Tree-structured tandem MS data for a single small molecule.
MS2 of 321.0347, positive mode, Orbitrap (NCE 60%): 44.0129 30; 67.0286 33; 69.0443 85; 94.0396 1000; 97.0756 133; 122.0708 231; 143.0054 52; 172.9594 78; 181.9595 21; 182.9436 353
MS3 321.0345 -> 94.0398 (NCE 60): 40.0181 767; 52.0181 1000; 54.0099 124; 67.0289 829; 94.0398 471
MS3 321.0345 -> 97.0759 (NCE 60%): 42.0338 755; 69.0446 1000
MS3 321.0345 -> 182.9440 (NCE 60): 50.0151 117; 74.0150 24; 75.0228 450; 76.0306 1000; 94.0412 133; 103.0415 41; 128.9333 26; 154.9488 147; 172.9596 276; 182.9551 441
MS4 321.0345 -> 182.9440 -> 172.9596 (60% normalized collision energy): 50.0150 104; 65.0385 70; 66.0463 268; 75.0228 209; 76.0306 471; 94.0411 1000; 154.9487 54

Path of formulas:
C13H14BrN4O+ -(C9H10BrNO)-> C4H4N3+
C13H14BrN4O+ -(C8H5BrN2O)-> C5H9N2+
C13H14BrN4O+ -(C6H10N4)-> C7H4BrO+
adduct: [M+H]+
formula: C13H13BrN4O
smiles: c1cc(Br)ccc1C(=O)NN=Cc1cnn(CC)c1
